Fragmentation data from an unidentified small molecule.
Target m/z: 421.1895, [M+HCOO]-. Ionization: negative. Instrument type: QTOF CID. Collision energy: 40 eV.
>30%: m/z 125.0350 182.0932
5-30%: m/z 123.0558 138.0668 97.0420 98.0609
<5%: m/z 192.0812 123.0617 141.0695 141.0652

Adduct [M+HCOO]- -> M = 421.1895 - 44.9982 = 376.1913 Da
Of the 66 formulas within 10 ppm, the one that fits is C19H25FN4O3 (+0.6 ppm, RDBE 9).
Diagnostic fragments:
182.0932 C8H12N3O2-, loss of C12H14FNO3
138.0668 C6H8N3O-, loss of C14H18FNO4
125.0350 C5H5N2O2-, loss of C15H21FN2O3
123.0558 C6H7N2O-, loss of C14H19FN2O4
98.0609 C5H8NO-, loss of C15H18FN3O4
Assign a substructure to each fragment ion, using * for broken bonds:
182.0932 *N1CC(C)OC(c2nc(C)no2)C1
125.0350 *CC(O*)c1nc(C)no1
98.0609 *C1CN(*)CC(C)O1
ID: Cc1noc(C2CN(C(=O)NC(C)Cc3ccc(F)cc3C)CC(C)O2)n1  FORMULA: C19H25FN4O3
